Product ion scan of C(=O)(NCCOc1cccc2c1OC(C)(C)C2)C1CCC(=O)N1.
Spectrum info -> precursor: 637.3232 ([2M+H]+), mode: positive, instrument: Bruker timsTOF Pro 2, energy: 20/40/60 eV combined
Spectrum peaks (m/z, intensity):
intense, over 30%: 319.167 [C17H23N2O4+],155.082 [C7H11N2O2+]
moderate, 5 to 30%: 208.134 [C12H18NO2+],72.045 [C3H6NO+]
